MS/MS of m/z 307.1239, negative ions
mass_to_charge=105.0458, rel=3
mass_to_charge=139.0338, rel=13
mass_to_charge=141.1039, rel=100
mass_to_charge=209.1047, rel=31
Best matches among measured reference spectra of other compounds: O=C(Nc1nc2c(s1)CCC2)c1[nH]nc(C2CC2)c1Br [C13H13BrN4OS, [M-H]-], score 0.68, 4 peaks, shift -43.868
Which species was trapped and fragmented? [M-H]-
Candidate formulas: C14H20N4O2S (+1.6 ppm), C11H21FN4O3S (-2.2 ppm), C11H18F2N4O4 (+5.1 ppm); 33 CHNOPSFCl formulas within 10 ppm
What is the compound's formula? C14H20N4O2S
Which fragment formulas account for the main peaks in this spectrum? 141.1039 C7H13N2O-; 139.0338 C6H7N2S-
Which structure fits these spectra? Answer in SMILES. NC(=O)CC1CCN(C(=O)Nc2nc(C3CC3)cs2)CC1
Which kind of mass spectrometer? Bruker timsTOF Pro 2
Collision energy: 40 eV
CCS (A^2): 175.4
